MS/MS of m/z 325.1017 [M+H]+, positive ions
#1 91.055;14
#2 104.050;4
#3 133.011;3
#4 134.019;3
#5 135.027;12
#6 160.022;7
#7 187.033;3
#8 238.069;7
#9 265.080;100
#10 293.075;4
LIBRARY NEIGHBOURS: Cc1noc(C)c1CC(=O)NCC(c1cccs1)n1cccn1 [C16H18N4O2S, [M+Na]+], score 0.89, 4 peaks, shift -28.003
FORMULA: C18H16N2O2S
PRECURSOR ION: C18H17N2O2S+
FRAGMENTS: 265.080 C16H13N2S+, 160.022 C9H6NS+, 91.055 C7H7+
SMILES: COC(C(=O)Nc1nc(-c2ccccc2)cs1)c1ccccc1
INSTRUMENT: Bruker timsTOF Pro 2
COLLISION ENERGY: stepped 20/40/60 eV
